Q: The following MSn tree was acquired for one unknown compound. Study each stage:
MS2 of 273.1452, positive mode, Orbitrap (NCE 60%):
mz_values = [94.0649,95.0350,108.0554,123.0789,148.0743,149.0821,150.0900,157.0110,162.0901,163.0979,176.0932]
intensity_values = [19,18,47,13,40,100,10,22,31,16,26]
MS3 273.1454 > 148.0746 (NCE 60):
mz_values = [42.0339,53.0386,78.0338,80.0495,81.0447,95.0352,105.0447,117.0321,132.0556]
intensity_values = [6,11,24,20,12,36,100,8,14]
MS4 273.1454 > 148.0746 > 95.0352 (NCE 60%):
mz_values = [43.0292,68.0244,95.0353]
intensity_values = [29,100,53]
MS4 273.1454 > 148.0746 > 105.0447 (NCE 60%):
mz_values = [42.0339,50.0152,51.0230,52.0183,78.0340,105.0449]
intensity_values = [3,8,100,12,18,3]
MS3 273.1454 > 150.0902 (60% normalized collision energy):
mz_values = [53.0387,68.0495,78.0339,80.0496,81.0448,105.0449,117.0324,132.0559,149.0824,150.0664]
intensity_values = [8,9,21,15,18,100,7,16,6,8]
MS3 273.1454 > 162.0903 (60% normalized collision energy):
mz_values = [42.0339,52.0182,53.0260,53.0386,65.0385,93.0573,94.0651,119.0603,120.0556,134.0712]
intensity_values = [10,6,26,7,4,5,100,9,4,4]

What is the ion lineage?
C13H17N6O+ -(C6H9N2O)-> C7H8N4+ -(CH3N2)-> C6H5N2+
adduct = [M+H]+
formula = C13H16N6O
smiles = Cc1cc(CN(C)c2c(C)c(C)nc3ncnn23)no1
